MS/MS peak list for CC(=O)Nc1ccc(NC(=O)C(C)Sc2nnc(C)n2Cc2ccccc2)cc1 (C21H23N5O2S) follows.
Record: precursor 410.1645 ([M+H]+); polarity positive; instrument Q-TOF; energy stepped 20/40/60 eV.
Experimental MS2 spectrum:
mass: 91.0545 108.0685 135.0921 142.0437 163.0871 170.0387 205.0982 232.0910 241.1337 260.0853 262.0816 410.1646
Relative intensity: 100 2 8 13 8 9 3 10 9 41 3 36
